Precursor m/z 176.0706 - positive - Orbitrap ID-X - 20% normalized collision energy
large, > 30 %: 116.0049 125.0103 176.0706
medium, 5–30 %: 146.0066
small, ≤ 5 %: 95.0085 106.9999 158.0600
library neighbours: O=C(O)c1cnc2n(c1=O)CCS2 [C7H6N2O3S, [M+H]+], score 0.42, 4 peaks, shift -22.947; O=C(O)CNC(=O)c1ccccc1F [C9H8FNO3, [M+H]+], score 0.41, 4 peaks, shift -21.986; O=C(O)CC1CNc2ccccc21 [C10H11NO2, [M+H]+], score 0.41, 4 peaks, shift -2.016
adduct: [M+H-2H2O]+
candidate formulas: C10H13NO4 (0.0 ppm), C8H15F2NOS (+1.0 ppm), C5H14ClN5O2 (+4.0 ppm)
formula: C10H13NO4
smiles: Cc1cccc(=O)n1CC(C)(O)C(=O)O
